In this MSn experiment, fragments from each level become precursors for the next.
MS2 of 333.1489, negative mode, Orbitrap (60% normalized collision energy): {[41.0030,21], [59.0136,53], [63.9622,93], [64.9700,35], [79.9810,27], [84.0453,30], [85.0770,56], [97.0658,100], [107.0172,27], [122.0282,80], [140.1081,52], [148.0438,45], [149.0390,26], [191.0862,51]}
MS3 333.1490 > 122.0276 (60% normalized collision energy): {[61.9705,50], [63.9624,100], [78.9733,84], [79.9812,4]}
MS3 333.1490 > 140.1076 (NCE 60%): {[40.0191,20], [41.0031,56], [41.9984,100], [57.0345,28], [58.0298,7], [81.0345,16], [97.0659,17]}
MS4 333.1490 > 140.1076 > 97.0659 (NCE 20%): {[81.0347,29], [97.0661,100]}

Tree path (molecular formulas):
C14H25N2O5S- -(C11H17NO3)-> C3H8NO2S-
C14H25N2O5S- -(C6H11NO4S)-> C8H14NO- -(C2H5N)-> C6H9O-
adduct: [M-H]-
formula: C14H26N2O5S
smiles: CCCS(=O)(=O)N1CCN(C(=O)CC(C)(C)CC(=O)O)CC1
